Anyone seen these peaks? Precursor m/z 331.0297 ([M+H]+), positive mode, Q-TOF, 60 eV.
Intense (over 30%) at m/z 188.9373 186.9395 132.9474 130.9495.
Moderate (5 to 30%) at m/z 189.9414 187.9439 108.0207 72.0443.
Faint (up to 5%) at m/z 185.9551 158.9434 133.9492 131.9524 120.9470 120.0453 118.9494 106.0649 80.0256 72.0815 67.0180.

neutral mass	330.0215
formula	C12H15BrN2O4
groups	amide; furan; aryl bromide
smiles	CNC(=O)COC1CN(C(=O)c2oc(Br)cc2C)C1
